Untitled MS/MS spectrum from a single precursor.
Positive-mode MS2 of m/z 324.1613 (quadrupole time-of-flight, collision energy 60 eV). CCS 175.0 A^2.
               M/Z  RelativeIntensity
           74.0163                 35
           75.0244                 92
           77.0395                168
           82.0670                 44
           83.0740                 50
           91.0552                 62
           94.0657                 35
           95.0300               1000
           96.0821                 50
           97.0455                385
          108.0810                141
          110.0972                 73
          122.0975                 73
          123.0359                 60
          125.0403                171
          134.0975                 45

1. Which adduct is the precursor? [M+H]+
2. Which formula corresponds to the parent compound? C17H22FNO4
3. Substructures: amide, alcohol, benzene ring, pyrrolidine, aryl fluoride
4. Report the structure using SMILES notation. O=C(COc1ccc(F)cc1)N1CCCC1C1COCCC1O
